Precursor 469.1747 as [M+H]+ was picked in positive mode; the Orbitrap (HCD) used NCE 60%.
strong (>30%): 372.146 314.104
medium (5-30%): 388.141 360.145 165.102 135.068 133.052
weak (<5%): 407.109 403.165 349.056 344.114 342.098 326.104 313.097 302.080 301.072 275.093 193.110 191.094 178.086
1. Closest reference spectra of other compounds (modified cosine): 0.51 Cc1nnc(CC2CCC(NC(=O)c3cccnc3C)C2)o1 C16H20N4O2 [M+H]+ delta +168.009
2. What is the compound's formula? C23H25ClN6O3
3. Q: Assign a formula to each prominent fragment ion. 388.141 C21H18N5O3+, 372.146 C21H18N5O2+, 360.145 C20H18N5O2+, 314.104 C18H12N5O+, 165.102 C9H13N2O+
4. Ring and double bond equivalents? 14
5. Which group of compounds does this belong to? Oxazinanes / Morpholines
6. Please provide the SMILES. CNC(=O)c1ccccc1Nc1nc(Nc2ccc(N3CCOCC3)cc2OC)ncc1Cl
